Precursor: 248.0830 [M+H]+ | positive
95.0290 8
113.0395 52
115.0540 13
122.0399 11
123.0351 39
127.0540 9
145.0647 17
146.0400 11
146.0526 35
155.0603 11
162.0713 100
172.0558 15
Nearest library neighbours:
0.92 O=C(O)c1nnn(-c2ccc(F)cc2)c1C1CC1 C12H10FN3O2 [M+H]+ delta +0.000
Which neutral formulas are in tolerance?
C12H10FN3O2 (+0.1 ppm), C13H14NO2P (-2.0 ppm), C14H14ClNO (-2.7 ppm), C7H13F4N3S (-3.7 ppm), C9H11F2N3O3 (-4.5 ppm); 9 CHNOPSFCl formulas within 5 ppm
What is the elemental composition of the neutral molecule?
C12H10FN3O2
Identify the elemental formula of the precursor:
C12H11FN3O2+
m/z 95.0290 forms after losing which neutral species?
C6H7N3O2
Please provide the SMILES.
O=C(O)c1nnn(-c2cccc(F)c2)c1C1CC1
Which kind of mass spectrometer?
Orbitrap ID-X
Energy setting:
NCE 60
